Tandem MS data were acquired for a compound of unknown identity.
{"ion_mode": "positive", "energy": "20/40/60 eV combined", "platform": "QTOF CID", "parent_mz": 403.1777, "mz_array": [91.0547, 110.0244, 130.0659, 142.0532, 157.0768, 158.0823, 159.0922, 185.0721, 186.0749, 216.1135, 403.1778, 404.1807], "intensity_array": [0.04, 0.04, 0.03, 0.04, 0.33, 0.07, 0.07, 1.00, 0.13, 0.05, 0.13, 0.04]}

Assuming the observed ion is [M+H]+, M is 403.1777 - 1.0073 = 402.1704 Da.
Mass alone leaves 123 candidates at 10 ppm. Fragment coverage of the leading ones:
C20H23FN4O4 +0.2 ppm, 98%
C13H23FN10O2S -1.5 ppm, 98%
C23H22N4O3 +3.1 ppm, 98%
Parsimony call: C23H22N4O3 (+3.1 ppm, RDBE 15) beats C20H23FN4O4, which covers the fragments equally but needs more heteroatom kinds.
My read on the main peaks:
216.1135 C12H14N3O+, loss of C11H9NO2
185.0721 C11H9N2O+, loss of C12H14N2O2
159.0922 C10H11N2+, loss of C13H12N2O3
157.0768 C10H9N2+, loss of C13H14N2O3
91.0547 C7H7+, loss of C16H16N4O3; benzyl/tropylium
Pieces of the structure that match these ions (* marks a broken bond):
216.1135 *N(C)C(=O)c1ccc2nc(C)c(C)nc2c1
185.0721 *C(=O)c1ccc2nc(C)c(C)nc2c1
159.0922 *c1ccc2nc(C)c(C)nc2c1
157.0768 *c1ccc2nc(C)c(C)nc2c1
This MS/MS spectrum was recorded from Cc1nc2ccc(C(=O)N(C)C3CC(=O)N(Cc4ccccc4)C3=O)cc2nc1C, which has the formula C23H22N4O3.
Isomers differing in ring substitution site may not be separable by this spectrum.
